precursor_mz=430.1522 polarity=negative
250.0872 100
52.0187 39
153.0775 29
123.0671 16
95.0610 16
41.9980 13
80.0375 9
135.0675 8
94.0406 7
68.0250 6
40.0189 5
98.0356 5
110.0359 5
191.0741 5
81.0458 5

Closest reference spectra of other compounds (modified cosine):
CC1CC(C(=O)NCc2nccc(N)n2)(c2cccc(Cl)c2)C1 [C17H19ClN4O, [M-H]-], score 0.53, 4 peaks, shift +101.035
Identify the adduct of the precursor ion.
[M-H]-
Anyone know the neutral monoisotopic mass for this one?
431.1594
Composition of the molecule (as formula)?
C23H21N5O4
Annotated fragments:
250.0872 C16H12NO2-; 153.0775 C6H9N4O-; 135.0675 C6H7N4-; 123.0671 C5H7N4-; 94.0406 C4H4N3-; 80.0375 C4H4N2-; 52.0187 C3H2N-; 41.9980 CNO-
Compute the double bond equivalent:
16
What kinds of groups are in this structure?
ester; alcohol; methoxy; urea; benzene ring; alkyne
Give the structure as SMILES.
COC(=O)c1cccc(C#Cc2cccc(NC(=O)N3CCn4nnc(CO)c4C3)c2)c1
Instrument:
Orbitrap ID-X
Which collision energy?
NCE 60%
